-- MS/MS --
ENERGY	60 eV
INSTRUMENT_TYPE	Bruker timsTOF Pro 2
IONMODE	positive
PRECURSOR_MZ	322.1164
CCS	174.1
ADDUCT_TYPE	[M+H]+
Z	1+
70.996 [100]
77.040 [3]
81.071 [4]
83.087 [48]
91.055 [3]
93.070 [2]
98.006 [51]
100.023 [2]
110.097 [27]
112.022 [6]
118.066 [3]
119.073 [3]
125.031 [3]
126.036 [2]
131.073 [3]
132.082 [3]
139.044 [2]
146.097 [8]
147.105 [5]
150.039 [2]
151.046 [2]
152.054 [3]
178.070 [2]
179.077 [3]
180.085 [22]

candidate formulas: C11H20N3O6P (+0.5 ppm), C10H22ClF2N3O2S (+0.6 ppm), C15H25Cl2NS (+2.0 ppm), C14H19N5S2 (+2.9 ppm), C12H21FN3O2PS (+4.7 ppm); 54 CHNOPSFCl formulas within 10 ppm
formula: C14H19N5S2
smiles: C1CCC(c2nc(CSc3nc(N)cc(N)n3)cs2)CC1
